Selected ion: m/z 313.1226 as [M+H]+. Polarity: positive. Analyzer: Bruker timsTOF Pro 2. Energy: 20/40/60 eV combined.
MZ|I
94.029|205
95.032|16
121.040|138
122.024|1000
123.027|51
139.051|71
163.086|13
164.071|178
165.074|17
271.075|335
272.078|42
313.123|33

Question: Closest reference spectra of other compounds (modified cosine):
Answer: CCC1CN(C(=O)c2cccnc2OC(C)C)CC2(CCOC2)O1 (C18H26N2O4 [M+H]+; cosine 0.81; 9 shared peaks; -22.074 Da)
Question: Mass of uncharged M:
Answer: 312.1144
Question: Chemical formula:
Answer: C14H20N2O4S
Question: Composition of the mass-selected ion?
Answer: C14H21N2O4S+
Question: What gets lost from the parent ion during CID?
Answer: C3H6 (propene) to 271.075
Question: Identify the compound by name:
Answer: N-(3-methyl-1,1-dioxo-1lambda6-thiolan-3-yl)-2-(propan-2-yloxy)pyridine-3-carboxamide
Question: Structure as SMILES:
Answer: N(C(=O)c1cccnc1OC(C)C)C1(C)CCS(=O)(=O)C1
